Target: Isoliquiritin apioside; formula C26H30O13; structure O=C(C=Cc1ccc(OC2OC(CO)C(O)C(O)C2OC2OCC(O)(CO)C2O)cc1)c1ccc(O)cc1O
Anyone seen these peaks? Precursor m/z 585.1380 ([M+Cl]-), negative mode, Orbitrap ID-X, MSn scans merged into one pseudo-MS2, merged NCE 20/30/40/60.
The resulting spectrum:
strong (>30%): 255.0660 153.0193 135.0088 119.0502
medium (5-30%): 549.1609 91.0189
